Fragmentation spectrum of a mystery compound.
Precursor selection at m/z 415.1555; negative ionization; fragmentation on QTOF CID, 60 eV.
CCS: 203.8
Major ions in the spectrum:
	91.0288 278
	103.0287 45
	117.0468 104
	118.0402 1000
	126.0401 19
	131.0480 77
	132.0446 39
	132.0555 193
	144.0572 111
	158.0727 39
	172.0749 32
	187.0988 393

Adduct [M+HCOO]- -> M = 415.1555 - 44.9982 = 370.1573 Da
Formula: C18H22N6OS, -0.8 ppm, RDBE 11 (one of 82 candidates at 10 ppm).
Fragment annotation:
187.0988 C10H11N4-, loss of C9H12N2O3S
158.0727 C9H8N3-, loss of C10H15N3O3S
144.0572 C8H6N3-, loss of C11H17N3O3S
132.0555 C7H6N3-, loss of C12H17N3O3S
118.0402 C6H4N3-, loss of C13H19N3O3S
117.0468 C7H5N2-, loss of C12H18N4O3S
103.0287 C6H3N2-, loss of C13H20N4O3S
91.0288 C5H3N2-, loss of C14H20N4O3S
Candidate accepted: Cc1cnc(C(C)CNC(=O)N2CCN(c3ccc(C#N)cn3)CC2)s1, C18H22N6OS.
